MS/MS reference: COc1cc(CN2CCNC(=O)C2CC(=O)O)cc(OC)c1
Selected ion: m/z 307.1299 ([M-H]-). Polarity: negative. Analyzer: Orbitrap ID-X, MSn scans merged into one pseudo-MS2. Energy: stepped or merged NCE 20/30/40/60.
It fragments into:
| m/z | rel. int. | ion |
|---|---|---|
| 41.9983 | 658 | CNO- |
| 93.0346 | 170 | C6H5O- |
| 109.0408 | 355 | C5H5N2O- |
| 111.0561 | 999 | C5H7N2O- |
| 121.0294 | 167 | C7H5O2- |
| 136.0527 | 328 | C8H8O2- |
| 263.1397 | 202 | C14H19N2O3- |
| 307.1288 | 342 | C15H19N2O5- |
